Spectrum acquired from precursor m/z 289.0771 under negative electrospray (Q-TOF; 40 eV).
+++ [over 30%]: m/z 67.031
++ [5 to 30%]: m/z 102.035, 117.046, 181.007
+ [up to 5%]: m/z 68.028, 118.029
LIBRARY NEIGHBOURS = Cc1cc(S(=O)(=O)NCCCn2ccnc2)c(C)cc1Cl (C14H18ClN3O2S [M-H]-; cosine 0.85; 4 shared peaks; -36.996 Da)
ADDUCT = [M-H]-
FORMULA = C13H14N4O2S
NAME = 3-cyano-N-[1-(1H-pyrazol-1-yl)propan-2-yl]benzene-1-sulfonamide
SMILES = CC(Cn1cccn1)NS(=O)(=O)c1cccc(C#N)c1
